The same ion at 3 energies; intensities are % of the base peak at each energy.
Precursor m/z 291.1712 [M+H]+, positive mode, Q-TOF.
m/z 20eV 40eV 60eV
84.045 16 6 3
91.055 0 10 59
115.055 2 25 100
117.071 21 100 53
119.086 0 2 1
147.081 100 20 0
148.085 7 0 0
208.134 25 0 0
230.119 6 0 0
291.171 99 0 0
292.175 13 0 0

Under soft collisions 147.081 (C10H11O+) leads; under hard collisions 115.055 (C9H7+) leads.
Peak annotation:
208.134 C12H18NO2+; 147.081 C10H11O+; 117.071 C9H9+; 115.055 C9H7+; 91.055 C7H7+; 84.045 C4H6NO+
Identify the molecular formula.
C16H22N2O3
Molecular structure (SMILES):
C1(CC(N)=O)CN(Cc2cccc3c2CCOC3)CCO1
